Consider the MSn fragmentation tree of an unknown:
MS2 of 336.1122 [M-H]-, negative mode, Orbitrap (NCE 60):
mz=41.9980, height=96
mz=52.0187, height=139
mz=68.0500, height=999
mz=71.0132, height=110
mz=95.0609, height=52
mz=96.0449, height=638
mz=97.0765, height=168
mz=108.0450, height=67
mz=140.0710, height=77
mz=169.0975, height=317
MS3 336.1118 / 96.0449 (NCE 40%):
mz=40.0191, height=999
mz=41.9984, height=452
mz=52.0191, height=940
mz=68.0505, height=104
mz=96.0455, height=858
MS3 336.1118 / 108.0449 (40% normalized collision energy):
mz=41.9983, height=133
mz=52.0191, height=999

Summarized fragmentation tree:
C16H19ClN3O3-, minus C11H13ClN2O2 gives C5H6NO-
C16H19ClN3O3-, minus C10H13ClN2O2 gives C6H6NO-
Which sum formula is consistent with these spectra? C16H20ClN3O3
Structure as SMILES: C1CC2(CCN1C(=O)NCc1ccccc1Cl)NC(=O)C(C)O2
